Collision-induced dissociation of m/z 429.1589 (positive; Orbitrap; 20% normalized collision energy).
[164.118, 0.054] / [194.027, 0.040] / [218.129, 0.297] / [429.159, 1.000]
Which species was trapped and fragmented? [M+H]+. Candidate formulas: C19H32ClF2O2PS (-0.2 ppm), C21H24N4O4S (-0.5 ppm), C23H26Cl2N4 (-4.3 ppm); 105 CHNOPSFCl formulas within 5 ppm. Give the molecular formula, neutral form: C21H24N4O4S. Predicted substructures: amide, lactam, sulfone, benzene ring, pyridine, piperazine. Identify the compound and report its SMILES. CN1C(=O)Cc2cc(S(=O)(=O)CCC(=O)N3CCN(c4ccccn4)CC3)ccc21. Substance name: 1-METHYL-5-{3-OXO-3-[4-(PYRIDIN-2-YL)PIPERAZIN-1-YL]PROPANESULFONYL}-2,3-DIHYDRO-1H-INDOL-2-ONE.
